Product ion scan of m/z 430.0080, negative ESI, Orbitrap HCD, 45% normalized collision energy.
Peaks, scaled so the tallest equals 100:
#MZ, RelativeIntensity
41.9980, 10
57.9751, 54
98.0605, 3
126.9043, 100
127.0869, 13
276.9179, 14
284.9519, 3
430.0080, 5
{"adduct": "[M-H]-", "formula": "C15H18IN3O2S", "smiles": "Ic1cc(C(=O)NC(=S)N2CCNC(=O)C2CC)ccc1C", "name": "N-(2-ethyl-3-oxopiperazine-1-carbonothioyl)-3-iodo-4-methylbenzamide"}
